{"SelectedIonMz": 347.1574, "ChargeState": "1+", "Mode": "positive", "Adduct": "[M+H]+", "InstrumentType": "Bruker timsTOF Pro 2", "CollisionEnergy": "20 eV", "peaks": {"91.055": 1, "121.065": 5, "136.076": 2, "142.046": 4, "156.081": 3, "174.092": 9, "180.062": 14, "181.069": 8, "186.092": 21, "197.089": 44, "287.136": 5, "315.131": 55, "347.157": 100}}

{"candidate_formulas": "C21H24ClFO (+0.4 ppm), C12H27ClN2O7 (-1.6 ppm), C19H20F2N2O2 (+2.4 ppm); 65 CHNOPSFCl formulas within 10 ppm", "formula": "C19H20F2N2O2", "smiles": "C(=O)(NC1CCN(c2ccc(F)cc2F)C1)C(OC)c1ccccc1", "name": "N-[1-(2,4-difluorophenyl)pyrrolidin-3-yl]-2-methoxy-2-phenylacetamide"}
